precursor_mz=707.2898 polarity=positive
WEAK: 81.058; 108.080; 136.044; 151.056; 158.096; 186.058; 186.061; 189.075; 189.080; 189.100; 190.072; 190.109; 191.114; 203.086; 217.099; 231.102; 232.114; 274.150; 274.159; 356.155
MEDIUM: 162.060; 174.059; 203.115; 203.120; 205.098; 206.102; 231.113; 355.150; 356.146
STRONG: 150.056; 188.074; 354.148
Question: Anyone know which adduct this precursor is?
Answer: [2M+H]+
Question: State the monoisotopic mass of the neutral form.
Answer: 353.1409
Question: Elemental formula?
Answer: C16H23N3O4S
Question: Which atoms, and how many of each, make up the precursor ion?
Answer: C32H47N6O8S2+
Question: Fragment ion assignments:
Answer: 354.148 C16H24N3O4S+, 231.113 C13H15N2O2+, 205.098 C11H13N2O2+, 188.074 C8H14NO2S+, 150.056 C8H8NO2+
Question: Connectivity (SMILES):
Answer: CCc1cc(C(=O)NC2C3CC2N(CCS(C)(=O)=O)C3)cc(=O)[nH]1
Question: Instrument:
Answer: Bruker timsTOF Pro 2
Question: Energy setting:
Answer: 60 eV
Question: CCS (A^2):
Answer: 260.6
